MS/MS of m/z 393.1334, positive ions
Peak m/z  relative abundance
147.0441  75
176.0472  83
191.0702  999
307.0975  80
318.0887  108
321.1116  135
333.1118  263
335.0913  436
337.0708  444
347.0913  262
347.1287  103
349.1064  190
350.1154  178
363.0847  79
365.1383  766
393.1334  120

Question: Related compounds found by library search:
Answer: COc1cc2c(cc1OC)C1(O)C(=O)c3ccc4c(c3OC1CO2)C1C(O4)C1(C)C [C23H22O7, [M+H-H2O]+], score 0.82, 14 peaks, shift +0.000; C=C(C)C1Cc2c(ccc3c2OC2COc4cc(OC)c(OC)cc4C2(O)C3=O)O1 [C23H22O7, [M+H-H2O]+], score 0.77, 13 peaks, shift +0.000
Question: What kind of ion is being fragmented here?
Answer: [M+H-H2O]+
Question: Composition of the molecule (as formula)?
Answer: C23H22O7
Question: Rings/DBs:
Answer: 13
Question: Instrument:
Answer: Orbitrap ID-X
Question: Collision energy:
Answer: NCE 45
